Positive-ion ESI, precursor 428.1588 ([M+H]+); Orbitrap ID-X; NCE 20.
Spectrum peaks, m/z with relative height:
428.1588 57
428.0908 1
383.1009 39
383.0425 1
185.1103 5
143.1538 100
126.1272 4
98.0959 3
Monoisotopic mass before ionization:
427.1517
What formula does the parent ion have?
C18H24F6N3S+
Main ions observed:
383.1009 C16H17F6N2S+, 185.1103 C9H17N2S+, 143.1538 C8H19N2+
m/z 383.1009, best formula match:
C16H17F6N2S+
What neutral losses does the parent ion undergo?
C2H7N (dimethylamine or ethylamine) to 383.1009
Molecular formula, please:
C18H23F6N3S
Count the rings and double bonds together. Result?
6
Notes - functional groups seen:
tertiary amine; benzene ring; trifluoromethyl
Structure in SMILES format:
FC(F)(F)c1cc(CNC(=S)NC2CCCCC2N(C)C)cc(C(F)(F)F)c1
